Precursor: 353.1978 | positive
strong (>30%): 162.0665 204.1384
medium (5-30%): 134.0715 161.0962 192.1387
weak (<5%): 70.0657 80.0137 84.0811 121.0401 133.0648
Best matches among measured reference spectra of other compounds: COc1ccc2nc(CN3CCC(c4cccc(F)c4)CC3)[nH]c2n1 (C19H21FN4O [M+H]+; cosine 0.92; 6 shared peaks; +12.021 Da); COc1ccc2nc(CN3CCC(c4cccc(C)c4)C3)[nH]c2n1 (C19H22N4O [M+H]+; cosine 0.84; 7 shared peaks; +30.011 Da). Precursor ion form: [M+H]+. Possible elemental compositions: C20H24N4O2 (+1.7 ppm), C17H28ClF3N2 (+3.4 ppm), C13H29FN6S2 (+7.4 ppm); 42 CHNOPSFCl formulas within 10 ppm. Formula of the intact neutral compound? C20H24N4O2. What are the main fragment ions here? 204.1384 C13H18NO+; 192.1387 C12H18NO+; 162.0665 C8H8N3O+. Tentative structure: COc1cccc(C2CCN(Cc3nc4ccc(OC)nc4[nH]3)CC2)c1. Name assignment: 1-({5-methoxy-3H-imidazo[4,5-b]pyridin-2-yl}methyl)-4-(3-methoxyphenyl)piperidine. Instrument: Bruker timsTOF Pro 2. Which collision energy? 40 eV. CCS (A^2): 196.7.
